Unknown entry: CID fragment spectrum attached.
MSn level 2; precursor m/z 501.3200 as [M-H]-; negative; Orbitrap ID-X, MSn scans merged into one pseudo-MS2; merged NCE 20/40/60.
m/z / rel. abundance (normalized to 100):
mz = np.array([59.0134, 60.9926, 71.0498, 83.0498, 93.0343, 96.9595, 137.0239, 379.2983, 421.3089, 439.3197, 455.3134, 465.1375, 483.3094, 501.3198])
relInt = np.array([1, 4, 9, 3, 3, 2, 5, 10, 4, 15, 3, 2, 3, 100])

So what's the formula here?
C30H46O6
Can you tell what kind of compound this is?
Prenol lipids / Triterpenoids
State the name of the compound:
Ilexgenin A
Structure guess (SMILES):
CC1CCC2(C(=O)O)CCC3(C)C(=CCC4C5(C)CCC(O)C(C)(C(=O)O)C5CCC43C)C2C1(C)O
